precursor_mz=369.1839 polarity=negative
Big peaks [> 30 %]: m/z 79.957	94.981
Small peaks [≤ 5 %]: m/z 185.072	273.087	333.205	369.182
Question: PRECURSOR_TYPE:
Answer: [M+Cl]-
Question: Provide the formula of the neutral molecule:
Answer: C20H30O4
Question: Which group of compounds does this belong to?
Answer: Naphthofurans
Question: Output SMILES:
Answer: CC1C2=CC(=O)OC2(O)CC2C1CCC1C(C)(C)CCC(O)C21C
Question: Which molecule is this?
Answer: 1,10a-dihydroxy-4,4,7,11b-tetramethyl-1,2,3,4a,5,6,6a,7,11,11a-decahydronaphtho[2,1-f][1]benzofuran-9-one
Question: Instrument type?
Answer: Orbitrap ID-X, MSn scans merged into one pseudo-MS2
Question: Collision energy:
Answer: merged NCE 20/30/40/60
